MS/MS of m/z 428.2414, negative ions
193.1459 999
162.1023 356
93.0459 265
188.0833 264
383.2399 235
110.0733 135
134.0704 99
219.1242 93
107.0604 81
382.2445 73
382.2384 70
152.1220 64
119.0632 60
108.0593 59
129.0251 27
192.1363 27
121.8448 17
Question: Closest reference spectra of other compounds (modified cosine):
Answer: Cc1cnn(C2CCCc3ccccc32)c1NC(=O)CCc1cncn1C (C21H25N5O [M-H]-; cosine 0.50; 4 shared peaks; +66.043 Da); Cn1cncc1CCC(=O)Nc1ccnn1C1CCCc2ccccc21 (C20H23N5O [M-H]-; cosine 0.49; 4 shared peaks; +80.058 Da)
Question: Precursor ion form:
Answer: [M+HCOO]-
Question: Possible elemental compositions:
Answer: C20H29N7O (-0.4 ppm), C20H34FN3OS (+6.6 ppm), C22H35F2NS (-6.9 ppm); 37 CHNOPSFCl formulas within 10 ppm
Question: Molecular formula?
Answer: C20H29N7O
Question: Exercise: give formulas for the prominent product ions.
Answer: 382.2384 C20H28N7O-; 193.1459 C10H17N4-; 188.0833 C10H10N3O-; 152.1220 C8H14N3-; 119.0632 C7H7N2-; 110.0733 C5H8N3-; 107.0604 C6H7N2-; 93.0459 C5H5N2-
Question: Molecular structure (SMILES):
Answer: Cc1cc(N2CCCC(NC(=O)NC3CCN(c4ccccn4)C3)C2)n(C)n1
Question: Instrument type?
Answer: Bruker timsTOF Pro 2
Question: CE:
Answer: 40 eV
Question: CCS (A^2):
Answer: 215.7
